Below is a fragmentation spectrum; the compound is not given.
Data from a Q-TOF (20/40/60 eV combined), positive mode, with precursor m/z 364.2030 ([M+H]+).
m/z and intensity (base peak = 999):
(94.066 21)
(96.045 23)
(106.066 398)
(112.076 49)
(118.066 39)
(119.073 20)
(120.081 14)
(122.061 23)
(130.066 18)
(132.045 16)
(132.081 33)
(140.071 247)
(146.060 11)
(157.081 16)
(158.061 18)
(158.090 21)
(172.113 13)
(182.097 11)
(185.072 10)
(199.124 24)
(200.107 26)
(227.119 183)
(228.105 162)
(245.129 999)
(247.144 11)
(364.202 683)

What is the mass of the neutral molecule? 363.1947. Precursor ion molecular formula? C22H26N3O2+. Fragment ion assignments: 245.129 C14H17N2O2+; 227.119 C14H15N2O+; 140.071 C7H10NO2+; 132.081 C9H10N+; 118.066 C8H8N+; 112.076 C6H10NO+; 106.066 C7H8N+. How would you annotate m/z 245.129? C14H17N2O2+. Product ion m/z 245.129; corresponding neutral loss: C8H9N. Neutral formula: C22H25N3O2. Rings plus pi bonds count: 12. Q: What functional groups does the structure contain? amide; lactam; aniline nitrogen; benzene ring. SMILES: CC1CC(C(=O)Nc2ccccc2CN2CCc3ccccc32)CC(=O)N1. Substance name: N-{2-[(2,3-dihydro-1H-indol-1-yl)methyl]phenyl}-2-methyl-6-oxopiperidine-4-carboxamide.
